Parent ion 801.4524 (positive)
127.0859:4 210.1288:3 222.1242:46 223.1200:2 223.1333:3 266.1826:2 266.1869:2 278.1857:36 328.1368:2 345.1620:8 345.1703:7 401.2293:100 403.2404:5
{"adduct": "[2M+H]+", "neutral_mass": "400.2223", "formula": "C20H28N6O3", "fragments": "401.2293 C20H29N6O3+, 278.1857 C15H24N3O2+, 222.1242 C11H16N3O2+, 127.0859 C6H11N2O+", "smiles": "COCCn1cc(C2C(CNC(=O)c3ccnnc3)CC(=O)N2C(C)(C)C)cn1", "instrument": "Bruker timsTOF Pro 2", "collision_energy": "stepped 20/40/60 eV"}
